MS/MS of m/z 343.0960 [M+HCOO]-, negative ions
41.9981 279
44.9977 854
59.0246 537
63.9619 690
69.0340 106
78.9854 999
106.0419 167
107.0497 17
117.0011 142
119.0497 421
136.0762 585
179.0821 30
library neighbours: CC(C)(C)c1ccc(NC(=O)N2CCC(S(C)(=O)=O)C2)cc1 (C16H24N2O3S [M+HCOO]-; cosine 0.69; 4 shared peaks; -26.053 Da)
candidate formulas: C12H20ClFO5 (-1.8 ppm), C11H20F2N2OS2 (-2.4 ppm), C13H18N2O4S (-3.1 ppm), C13H15FN2O5 (+4.4 ppm); 22 CHNOPSFCl formulas within 5 ppm
formula: C13H18N2O4S
fragments: 136.0762 C8H10NO-; 119.0497 C8H7O-; 117.0011 C4H5O2S-; 106.0419 C7H6O-; 78.9854 CH3O2S-; 63.9619 O2S-; 59.0246 CH3N2O-; 41.9981 CNO-
diagnostic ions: 41.9981 = cyanate
smiles: O=C(NCCc1ccc(O)cc1)NC1CCS(=O)(=O)C1
instrument: Orbitrap ID-X
collision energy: NCE 60%
